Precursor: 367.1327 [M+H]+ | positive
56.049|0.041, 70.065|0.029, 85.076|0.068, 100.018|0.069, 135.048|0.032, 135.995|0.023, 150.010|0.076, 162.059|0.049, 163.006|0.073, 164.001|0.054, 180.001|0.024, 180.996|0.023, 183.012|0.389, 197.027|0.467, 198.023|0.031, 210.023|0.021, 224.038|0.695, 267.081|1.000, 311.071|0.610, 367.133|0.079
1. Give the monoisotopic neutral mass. 366.1259
2. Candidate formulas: C17H20ClFN4O2 (-1.3 ppm), C9H22Cl2F2N8O (-2.0 ppm), C18H15FN6O2 (+3.7 ppm), C10H25ClF2N6S2 (+4.2 ppm); 56 CHNOPSFCl formulas within 5 ppm
3. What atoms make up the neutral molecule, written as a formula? C17H20ClFN4O2
4. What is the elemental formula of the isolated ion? C17H21ClFN4O2+
5. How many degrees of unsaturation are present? 9
6. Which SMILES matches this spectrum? CC(C)(C)OC(=O)N1CCN(c2ncnc3c(F)cc(Cl)cc23)CC1
7. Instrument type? Orbitrap ID-X, MSn scans merged into one pseudo-MS2
8. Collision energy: stepped or merged NCE 20/30/40/60
